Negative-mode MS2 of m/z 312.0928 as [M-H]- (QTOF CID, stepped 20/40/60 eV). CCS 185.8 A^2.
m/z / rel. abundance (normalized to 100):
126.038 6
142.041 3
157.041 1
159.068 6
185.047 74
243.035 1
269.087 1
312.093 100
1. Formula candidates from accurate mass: C15H15N5OS (+1.1 ppm), C10H19NO10 (-2.6 ppm), C9H20ClN5O3S (+8.1 ppm), C12H19N5OS2 (-9.7 ppm), C15H20FNOS2 (+9.7 ppm); 45 CHNOPSFCl formulas within 10 ppm
2. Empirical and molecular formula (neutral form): C15H15N5OS
3. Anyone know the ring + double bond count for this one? 11
4. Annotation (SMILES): CC(C)c1nc(C(=O)Nc2cccc(-c3nnc[nH]3)c2)cs1
